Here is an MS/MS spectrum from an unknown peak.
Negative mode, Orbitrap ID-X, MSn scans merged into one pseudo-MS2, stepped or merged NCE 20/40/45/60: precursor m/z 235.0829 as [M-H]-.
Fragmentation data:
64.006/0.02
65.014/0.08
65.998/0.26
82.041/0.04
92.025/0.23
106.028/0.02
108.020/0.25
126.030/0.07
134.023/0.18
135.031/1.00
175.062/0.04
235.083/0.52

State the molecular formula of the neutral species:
C10H12N4O3
What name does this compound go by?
didanosine
What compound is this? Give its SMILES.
c1nc(=O)c2ncn(C3CCC(CO)O3)c2[nH]1
